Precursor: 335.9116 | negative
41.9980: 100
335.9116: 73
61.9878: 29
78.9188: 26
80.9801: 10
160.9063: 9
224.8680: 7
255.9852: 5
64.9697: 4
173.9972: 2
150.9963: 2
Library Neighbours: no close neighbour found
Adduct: [M-H]-
Neutral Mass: 336.9190
Formula: C8H8BrN3O3S2
Fragments: 255.9852 C8H6N3O3S2-, 224.8680 C4H2BrO2S2-, 160.9063 C4H2BrS-, 80.9801 C4HS-, 78.9188 Br-, 64.9697 HO2S-
Diagnostic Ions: 78.9188 = bromide
Smiles: Cc1noc(CNS(=O)(=O)c2ccc(Br)s2)n1
Instrument: Orbitrap ID-X, MSn scans merged into one pseudo-MS2
Collision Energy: NCE 20/30/40/60 merged
